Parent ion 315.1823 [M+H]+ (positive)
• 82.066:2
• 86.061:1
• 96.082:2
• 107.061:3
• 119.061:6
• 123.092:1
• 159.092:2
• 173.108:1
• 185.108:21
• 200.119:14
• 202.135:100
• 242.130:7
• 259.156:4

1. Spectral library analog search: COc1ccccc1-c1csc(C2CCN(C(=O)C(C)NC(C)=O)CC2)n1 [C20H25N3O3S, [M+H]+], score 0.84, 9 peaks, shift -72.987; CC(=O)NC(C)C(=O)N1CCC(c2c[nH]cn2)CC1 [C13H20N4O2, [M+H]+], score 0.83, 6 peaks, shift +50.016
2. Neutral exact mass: 314.1743
3. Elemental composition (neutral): C17H22N4O2
4. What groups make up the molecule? amide; benzene ring; piperidine; imidazole
5. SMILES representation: N1(C(=O)CNC(=O)CC)CCC(c2nc3ccccc3[nH]2)CC1
6. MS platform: Bruker timsTOF Pro 2
7. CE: 40 eV
8. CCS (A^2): 172.3
